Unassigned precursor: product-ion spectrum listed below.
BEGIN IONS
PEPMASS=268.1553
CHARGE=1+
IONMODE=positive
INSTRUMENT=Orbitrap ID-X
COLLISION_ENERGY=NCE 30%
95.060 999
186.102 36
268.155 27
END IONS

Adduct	[M+H]+
Precursor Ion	C15H18N5+
Fragments	186.102 C11H12N3+, 95.060 C5H7N2+
Formula	C15H17N5
Smiles	Cc1ccnn1-c1ccccc1NCc1nccn1C
